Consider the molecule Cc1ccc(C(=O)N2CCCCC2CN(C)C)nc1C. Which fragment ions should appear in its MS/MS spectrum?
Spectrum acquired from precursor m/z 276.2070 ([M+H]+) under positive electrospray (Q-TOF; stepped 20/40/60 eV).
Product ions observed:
weak (≤ 5 %) at m/z 276.2075 [C16H26N3O+] / 134.0606 [C8H8NO+].
medium (5–30 %) at m/z 77.0393 [C6H5+] / 79.0549 [C6H7+].
strong (> 30 %) at m/z 231.1499 [C14H19N2O+] / 106.0656 [C7H8N+].
